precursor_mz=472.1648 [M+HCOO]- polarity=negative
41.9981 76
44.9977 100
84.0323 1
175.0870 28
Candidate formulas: C23H26ClN3O3 (+0.8 ppm), C18H31F2NO4S2 (+0.8 ppm), C14H27F5N3O4P (+1.6 ppm), C22H31Cl2NO3 (-3.5 ppm), C16H28F2N3O6P (-4.2 ppm); 71 CHNOPSFCl formulas within 5 ppm. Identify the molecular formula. C23H26ClN3O3. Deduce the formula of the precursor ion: C24H27ClN3O5-. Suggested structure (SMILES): O=C1NCCN(C(=O)NCC2(c3cccc(Cl)c3)CCOCC2)C1c1ccccc1. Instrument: Orbitrap ID-X. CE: NCE 60.
